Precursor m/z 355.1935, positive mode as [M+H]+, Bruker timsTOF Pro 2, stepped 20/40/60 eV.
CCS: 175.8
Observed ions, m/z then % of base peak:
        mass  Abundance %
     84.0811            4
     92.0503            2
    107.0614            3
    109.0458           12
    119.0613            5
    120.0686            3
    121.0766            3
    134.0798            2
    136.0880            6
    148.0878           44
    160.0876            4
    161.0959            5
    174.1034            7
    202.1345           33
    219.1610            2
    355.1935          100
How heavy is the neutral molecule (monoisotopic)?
354.1856
Give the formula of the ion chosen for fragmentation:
C20H24FN4O+
Assign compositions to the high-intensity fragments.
121.0766 C7H9N2+; 109.0458 C7H6F+; 84.0811 C5H10N+
Can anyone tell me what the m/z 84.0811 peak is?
C5H10N+
What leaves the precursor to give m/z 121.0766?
C13H15FN2O
Hallmark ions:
109.0458 = fluorobenzyl
Molecular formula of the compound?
C20H23FN4O
What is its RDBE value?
11
What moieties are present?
amide; aniline nitrogen; benzene ring; pyrrolidine; pyrimidine; aryl fluoride
Identify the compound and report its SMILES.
O=C(Cc1ccccc1F)NCC1CCCN1c1ncnc2c1CCC2
